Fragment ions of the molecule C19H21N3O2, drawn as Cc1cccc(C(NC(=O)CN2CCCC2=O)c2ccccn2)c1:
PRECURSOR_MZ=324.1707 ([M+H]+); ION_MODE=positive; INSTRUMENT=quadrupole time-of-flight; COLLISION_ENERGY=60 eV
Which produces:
(98.060,2) / (166.066,4) / (167.074,100) / (180.082,7) / (181.089,12) / (182.097,10)
CCS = 178.4
